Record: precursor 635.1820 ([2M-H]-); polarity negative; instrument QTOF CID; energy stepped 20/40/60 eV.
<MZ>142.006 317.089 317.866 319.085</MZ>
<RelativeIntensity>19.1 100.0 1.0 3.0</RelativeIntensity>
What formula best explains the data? C14H17ClF2N2O2
Which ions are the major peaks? 142.006 C6H5ClNO-
Structure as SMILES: O=C(Nc1cccc(Cl)c1O)C1CCN(CC(F)F)CC1
Known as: N-(3-chloro-2-hydroxyphenyl)-1-(2,2-difluoroethyl)piperidine-4-carboxamide
